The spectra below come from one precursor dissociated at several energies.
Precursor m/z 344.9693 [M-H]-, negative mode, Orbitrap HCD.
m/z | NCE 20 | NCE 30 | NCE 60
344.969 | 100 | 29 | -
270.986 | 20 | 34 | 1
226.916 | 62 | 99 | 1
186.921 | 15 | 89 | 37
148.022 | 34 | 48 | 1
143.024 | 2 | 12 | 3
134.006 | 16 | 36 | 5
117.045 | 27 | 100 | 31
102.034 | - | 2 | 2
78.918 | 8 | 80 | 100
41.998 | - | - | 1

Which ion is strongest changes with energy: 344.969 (C15H10BrN2OS-) at the low end, 78.918 (Br-) at the high end.
Fragments	226.916 C8H4BrOS-, 186.921 C6H4BrS-, 148.022 C8H6NS-, 143.024 C8H3N2O-, 134.006 C7H4NS-, 117.045 C7H5N2-, 78.918 Br-
Formula	C15H11BrN2OS
Smiles	N#Cc1ccc(NC(=O)CSc2ccc(Br)cc2)cc1
